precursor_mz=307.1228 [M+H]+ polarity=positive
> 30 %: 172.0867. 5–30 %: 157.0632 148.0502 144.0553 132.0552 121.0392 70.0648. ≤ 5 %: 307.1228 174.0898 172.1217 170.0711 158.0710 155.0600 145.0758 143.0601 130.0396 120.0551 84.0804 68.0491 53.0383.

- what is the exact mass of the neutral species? 306.1150
- Formulas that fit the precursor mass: C9H21F2N2O5P (-0.3 ppm), C22H14N2 (-0.6 ppm), C9H21F3N4S2 (-1.5 ppm), C14H18N4O2S (+1.6 ppm); 20 CHNOPSFCl formulas within 5 ppm
- Which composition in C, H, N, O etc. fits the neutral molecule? C14H18N4O2S
- Any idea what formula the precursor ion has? C14H19N4O2S+
- Key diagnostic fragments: 70.0648 = pyrrolinium (proline/pyrrolidine immonium)
- In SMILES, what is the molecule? CN(C1CCN(c2ccc(C#N)cn2)C1)S(=O)(=O)C1CC1
- Instrument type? Orbitrap ID-X
- Collision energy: NCE 45%
